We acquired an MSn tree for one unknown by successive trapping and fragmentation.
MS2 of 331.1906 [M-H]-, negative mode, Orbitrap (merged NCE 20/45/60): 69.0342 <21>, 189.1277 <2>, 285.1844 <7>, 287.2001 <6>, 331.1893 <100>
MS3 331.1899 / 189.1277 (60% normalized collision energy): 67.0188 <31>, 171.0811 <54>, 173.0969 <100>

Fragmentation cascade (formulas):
C20H27O4-, minus C7H10O3 gives C13H17O-
Formula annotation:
C20H28O4
Molecule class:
Prenol lipids / Diterpenoids
Where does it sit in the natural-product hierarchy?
Terpenoids / Diterpenoids / Colensane and Clerodane diterpenoids
Known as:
5-[2-(FURAN-3-YL)ETHYL]-8-HYDROXY-5,6,8A-TRIMETHYL-3,4,4A,6,7,8-HEXAHYDRONAPHTHALENE-1-CARBOXYLIC ACID
Any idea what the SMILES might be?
c1cocc1CCC1(C)C(C)CC(O)C2(C)C(C(=O)O)=CCCC12
